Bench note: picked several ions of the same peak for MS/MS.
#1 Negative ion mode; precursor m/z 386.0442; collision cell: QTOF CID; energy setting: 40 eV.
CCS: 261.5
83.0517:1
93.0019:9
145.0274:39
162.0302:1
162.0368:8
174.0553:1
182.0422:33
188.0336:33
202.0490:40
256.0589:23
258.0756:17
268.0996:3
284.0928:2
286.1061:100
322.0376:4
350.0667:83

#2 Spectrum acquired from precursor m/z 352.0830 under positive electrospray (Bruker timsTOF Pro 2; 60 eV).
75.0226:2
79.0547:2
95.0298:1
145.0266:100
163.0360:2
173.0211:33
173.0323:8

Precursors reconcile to 351.0748 from 386.0442 as [M+Cl]-, 351.0757 from 352.0830 as [M+H]+.
1. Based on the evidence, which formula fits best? C14H16F3NO4S
2. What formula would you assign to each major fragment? from the [M+Cl]- precursor, 350.0667 C14H15F3NO4S-; 286.1061 C14H15F3NO2-; 202.0490 C9H7F3NO-; 188.0336 C8H5F3NO-; 145.0274 C7H4F3-
3. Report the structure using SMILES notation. O=C(NCC1(O)CCS(=O)(=O)CC1)c1cccc(C(F)(F)F)c1
4. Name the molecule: N-[(4-hydroxy-1,1-dioxo-1lambda6-thian-4-yl)methyl]-3-(trifluoromethyl)benzamide
